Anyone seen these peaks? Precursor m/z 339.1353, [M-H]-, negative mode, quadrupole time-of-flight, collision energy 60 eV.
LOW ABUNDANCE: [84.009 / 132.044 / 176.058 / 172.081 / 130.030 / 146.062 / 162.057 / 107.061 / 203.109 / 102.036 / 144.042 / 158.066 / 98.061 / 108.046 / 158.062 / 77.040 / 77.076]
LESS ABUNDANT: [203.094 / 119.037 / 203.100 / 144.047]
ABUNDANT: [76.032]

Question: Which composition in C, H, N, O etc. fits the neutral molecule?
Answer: C19H20N2O4
Question: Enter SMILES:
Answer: O=C(O)c1ccc(C(=O)N(Cc2ccncc2)CC2CCCO2)cc1
